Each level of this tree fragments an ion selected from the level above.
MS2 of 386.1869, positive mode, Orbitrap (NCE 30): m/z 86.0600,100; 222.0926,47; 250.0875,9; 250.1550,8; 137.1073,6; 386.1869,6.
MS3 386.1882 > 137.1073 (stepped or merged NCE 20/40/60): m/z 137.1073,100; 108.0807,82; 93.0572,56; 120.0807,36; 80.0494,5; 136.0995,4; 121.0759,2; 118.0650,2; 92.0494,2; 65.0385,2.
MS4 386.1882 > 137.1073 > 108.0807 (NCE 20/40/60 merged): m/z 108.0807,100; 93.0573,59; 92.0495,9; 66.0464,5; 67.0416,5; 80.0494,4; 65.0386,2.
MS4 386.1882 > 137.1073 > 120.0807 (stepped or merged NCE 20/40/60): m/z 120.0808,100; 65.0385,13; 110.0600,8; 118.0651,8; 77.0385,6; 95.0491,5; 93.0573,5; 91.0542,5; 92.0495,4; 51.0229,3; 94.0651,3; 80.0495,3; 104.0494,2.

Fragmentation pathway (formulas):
C21H25FN3O3+ -(C13H12FNO3)-> C8H13N2+ -(CH3N)-> C7H10N+
C21H25FN3O3+ -(C13H12FNO3)-> C8H13N2+ -(H3N)-> C8H10N+
1. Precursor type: [M+H]+
2. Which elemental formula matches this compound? C21H24FN3O3
3. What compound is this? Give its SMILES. CCc1cnccc1CNC(=O)C1CC(O)CN1C(=O)Cc1ccccc1F
